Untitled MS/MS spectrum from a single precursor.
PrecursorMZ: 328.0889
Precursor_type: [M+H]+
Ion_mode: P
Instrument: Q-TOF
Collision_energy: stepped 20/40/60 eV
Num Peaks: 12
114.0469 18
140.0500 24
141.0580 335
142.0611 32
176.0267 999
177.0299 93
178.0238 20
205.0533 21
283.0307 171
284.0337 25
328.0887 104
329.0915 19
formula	C14H18ClN3O2S
groups	secondary amine, sulfonamide, benzene ring, pyridine, aryl chloride
name	2-{[(5-chloroquinolin-8-yl)methyl]amino}-N,N-dimethylethane-1-sulfonamide
smiles	CN(C)S(=O)(=O)CCNCc1ccc(Cl)c2cccnc12
